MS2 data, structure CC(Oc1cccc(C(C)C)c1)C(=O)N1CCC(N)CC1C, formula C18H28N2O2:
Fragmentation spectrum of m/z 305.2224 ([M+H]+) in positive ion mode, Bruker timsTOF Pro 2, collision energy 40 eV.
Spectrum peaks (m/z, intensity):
77.0396 [7%];
79.0549 [4%];
82.0663 [11%];
84.0819 [23%];
91.0551 [69%];
93.0707 [19%];
96.0816 [11%];
97.0893 [20%];
98.0970 [38%];
103.0549 [6%];
107.0498 [27%];
107.0866 [4%];
113.1079 [6%];
117.0703 [15%];
119.0861 [65%];
121.0654 [83%];
124.1130 [4%];
137.0966 [5%];
147.0923 [5%];
163.1121 [100%]
